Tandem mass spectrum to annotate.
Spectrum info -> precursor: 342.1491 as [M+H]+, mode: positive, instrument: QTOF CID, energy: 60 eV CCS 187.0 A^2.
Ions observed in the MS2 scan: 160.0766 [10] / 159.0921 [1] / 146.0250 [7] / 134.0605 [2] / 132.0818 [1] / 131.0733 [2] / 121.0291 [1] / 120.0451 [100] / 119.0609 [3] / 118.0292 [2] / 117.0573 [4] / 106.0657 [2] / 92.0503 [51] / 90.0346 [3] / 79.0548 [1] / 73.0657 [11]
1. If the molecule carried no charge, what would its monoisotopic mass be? 341.1409
2. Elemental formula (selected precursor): C15H24N3O4S+
3. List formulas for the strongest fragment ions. 160.0766 C10H10NO+, 146.0250 C8H4NO2+, 120.0451 C7H6NO+, 117.0573 C8H7N+, 92.0503 C6H6N+, 73.0657 C4H9O+
4. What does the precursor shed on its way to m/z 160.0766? C5H14N2O3S
5. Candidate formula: C15H23N3O4S
6. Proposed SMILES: CCC(OC)C(=O)Nc1ccc(C(=O)N=S(C)(=O)N(C)C)cc1
